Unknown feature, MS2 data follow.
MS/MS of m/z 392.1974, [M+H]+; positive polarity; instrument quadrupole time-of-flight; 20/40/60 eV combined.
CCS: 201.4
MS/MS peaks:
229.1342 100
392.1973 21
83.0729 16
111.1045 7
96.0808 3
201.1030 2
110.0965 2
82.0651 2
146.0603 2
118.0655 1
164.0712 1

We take [M+H]+, so the intact neutral weighs 392.1974 - 1.0073 = 391.1901 Da.
Candidates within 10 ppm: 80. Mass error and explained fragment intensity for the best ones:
C16H25N9OS -0.4 ppm, 100%
C23H25N3O3 +1.4 ppm, 100%
C20H26FN3O4 -1.6 ppm, 100%
C18H26ClN7O +3.5 ppm, 100%
Tied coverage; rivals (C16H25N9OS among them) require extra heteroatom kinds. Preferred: C23H25N3O3, +1.4 ppm, RDBE 13.
Reading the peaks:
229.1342 C14H17N2O+, loss of C9H9NO2
111.1045 C7H13N+, loss of C16H13N2O3
96.0808 C6H10N+, loss of C17H16N2O3
83.0729 C5H9N+, loss of C18H17N2O3
These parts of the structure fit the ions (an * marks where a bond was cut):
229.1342 *C1CCCCN1CCOc1cccc(C#N)c1
111.1045 *CCN1CCCCC1*
96.0808 *CN1CCCCC1*
83.0729 *C1CCCCN1*
Structure: N#Cc1cccc(OCCN2CCCCC2C(=O)Nc2ccc3c(c2)CCO3)c1 (C23H25N3O3).
